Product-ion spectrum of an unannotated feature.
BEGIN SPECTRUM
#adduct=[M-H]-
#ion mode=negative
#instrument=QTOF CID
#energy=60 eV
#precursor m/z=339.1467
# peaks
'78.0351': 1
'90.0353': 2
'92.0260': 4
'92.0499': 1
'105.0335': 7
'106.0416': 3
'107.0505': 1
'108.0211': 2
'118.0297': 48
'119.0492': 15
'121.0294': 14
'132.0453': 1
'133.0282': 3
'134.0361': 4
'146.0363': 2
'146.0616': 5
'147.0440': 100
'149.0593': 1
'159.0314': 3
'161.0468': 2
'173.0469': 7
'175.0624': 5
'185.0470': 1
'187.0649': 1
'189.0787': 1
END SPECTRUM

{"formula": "C18H20N4O3", "smiles": "c1ccc(OC)cc1C1CN(Cc2cc(=O)n3nccc3[nH]2)CCO1"}
